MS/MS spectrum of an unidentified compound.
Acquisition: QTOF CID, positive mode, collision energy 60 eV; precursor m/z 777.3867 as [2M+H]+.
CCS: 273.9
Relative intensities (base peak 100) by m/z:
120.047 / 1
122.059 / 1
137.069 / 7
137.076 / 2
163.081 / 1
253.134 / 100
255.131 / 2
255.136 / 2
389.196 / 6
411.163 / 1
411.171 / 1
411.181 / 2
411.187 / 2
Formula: C23H24N4O2
Smiles: Cc1ccc(C(=O)NCc2ccc(C(C)NC(=O)c3ccc(C)nc3)cc2)cn1
